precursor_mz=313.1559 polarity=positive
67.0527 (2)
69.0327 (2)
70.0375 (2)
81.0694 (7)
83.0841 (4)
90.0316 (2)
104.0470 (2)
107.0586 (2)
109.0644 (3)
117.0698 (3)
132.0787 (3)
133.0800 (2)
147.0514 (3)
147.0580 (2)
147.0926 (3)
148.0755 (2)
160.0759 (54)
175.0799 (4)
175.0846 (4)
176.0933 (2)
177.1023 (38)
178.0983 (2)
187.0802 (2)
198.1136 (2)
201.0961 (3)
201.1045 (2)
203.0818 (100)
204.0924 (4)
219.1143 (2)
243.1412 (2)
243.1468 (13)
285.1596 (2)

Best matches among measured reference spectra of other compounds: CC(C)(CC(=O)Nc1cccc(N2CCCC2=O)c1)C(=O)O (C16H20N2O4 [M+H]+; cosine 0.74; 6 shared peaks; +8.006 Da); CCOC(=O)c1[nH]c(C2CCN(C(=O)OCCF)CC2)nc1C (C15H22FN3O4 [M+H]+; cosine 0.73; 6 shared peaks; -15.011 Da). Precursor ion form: [M+H-H2O]+. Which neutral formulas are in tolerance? C18H22N2O4 (+3.7 ppm), C13H28FO6P (-4.7 ppm), C13H23ClN6O2 (+6.3 ppm), C18H25ClF2O (+9.1 ppm); 48 CHNOPSFCl formulas within 10 ppm. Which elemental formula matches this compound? C18H22N2O4. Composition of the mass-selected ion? C18H21N2O3+. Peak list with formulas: 203.0818 C11H11N2O2+, 177.1023 C10H13N2O+, 160.0759 C10H10NO+. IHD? 9. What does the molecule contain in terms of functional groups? carboxylic acid; amide; lactam; benzene ring. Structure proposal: C1CCCC1(CC(=O)Nc1cccc(N2CCCC2=O)c1)C(=O)O. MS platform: Bruker timsTOF Pro 2. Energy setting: 40 eV. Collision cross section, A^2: 174.4.
